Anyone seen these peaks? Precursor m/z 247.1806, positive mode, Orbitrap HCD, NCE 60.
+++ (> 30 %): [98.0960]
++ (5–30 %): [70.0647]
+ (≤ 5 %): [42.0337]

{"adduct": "[M+H]+", "neutral_mass": "246.1732", "formula": "C15H22N2O", "fragments": "98.0960 C6H12N+, 70.0647 C4H8N+", "class": "Piperidines / Piperidinecarboxylic acids and derivatives", "smiles": "Cc1cccc(C)c1NC(=O)C1CCCCN1C", "name": "mepivacaine"}
